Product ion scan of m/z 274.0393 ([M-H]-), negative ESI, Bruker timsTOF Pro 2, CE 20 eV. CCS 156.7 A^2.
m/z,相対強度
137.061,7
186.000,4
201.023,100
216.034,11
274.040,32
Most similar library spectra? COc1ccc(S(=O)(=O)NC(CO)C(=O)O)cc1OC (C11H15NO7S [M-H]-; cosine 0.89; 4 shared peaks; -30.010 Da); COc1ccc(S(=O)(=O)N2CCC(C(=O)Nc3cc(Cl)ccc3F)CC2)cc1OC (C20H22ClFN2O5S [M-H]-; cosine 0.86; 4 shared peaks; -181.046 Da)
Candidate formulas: C10H13NO6S (+0.8 ppm), C8H10ClF4N3O (+6.3 ppm), C7H10F4N3O2P (+6.9 ppm), C9H16Cl2FNO3 (-9.3 ppm); 37 CHNOPSFCl formulas within 10 ppm
Formula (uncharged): C10H13NO6S
Formula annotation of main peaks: 216.034 C8H10NO4S-, 201.023 C8H9O4S-, 137.061 C8H9O2-
Which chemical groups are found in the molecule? carboxylic acid, methoxy, sulfonamide, benzene ring
Structure, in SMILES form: COc1ccc(S(=O)(=O)NCC(=O)O)cc1OC
So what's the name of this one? 2-(3,4-dimethoxybenzenesulfonamido)acetic acid
